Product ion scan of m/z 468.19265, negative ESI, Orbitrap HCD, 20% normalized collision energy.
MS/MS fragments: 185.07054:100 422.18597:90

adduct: [M+HCOO]-
neutral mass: 423.1947
formula: C27H25N3O2
fragments: 422.18597 C27H24N3O2-
neutral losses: CH2O2 (formic acid from the adduct) to 422.18597
class: Isoquinolones and derivatives
smiles: CN1C(=O)c2ccccc2C(C(=O)NCCc2c[nH]c3ccccc23)C1c1ccccc1
